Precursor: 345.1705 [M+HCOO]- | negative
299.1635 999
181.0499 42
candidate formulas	C19H24O3 (-0.8 ppm), C14H25ClN4O (+2.0 ppm), C14H27F3OS (-3.9 ppm); 12 CHNOPSFCl formulas within 5 ppm
formula	C19H24O3
np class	Shikimates and Phenylpropanoids > Diarylheptanoids
name	(+)-Centrolobol
smiles	Oc1ccc(CCCCC(O)CCc2ccc(O)cc2)cc1
reported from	Parthenocissus tricuspidata, Acer maximowiczianum, Centrolobium tomentosum, among others
instrument	Orbitrap ID-X
collision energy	15% (normalized)
